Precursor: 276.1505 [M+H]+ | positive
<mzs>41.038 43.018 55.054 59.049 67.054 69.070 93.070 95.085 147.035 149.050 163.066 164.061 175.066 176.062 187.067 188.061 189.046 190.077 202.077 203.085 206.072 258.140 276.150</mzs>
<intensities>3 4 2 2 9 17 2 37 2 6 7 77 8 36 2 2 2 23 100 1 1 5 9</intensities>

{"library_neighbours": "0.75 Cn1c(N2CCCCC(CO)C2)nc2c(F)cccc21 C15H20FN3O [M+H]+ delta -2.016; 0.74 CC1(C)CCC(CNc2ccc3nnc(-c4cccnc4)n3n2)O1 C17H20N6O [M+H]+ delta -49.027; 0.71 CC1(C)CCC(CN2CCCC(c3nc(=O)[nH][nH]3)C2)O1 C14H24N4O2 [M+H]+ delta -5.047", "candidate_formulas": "C15H18FN3O (-0.6 ppm), C7H20ClF2N7 (-1.7 ppm), C17H22ClN (-3.1 ppm), C18H17N3 (+3.5 ppm), C12H19F2N3O2 (-4.8 ppm); 7 CHNOPSFCl formulas within 5 ppm", "formula": "C15H18FN3O", "precursor_ion": "C15H19FN3O+", "fragments": "202.077 C11H9FN3+, 164.061 C8H7FN3+, 95.085 C7H11+", "rdbe": "8", "smiles": "CC1(C)CCC(CNc2ncnc3ccc(F)cc23)O1", "instrument": "Orbitrap ID-X", "collision_energy": "NCE 45"}
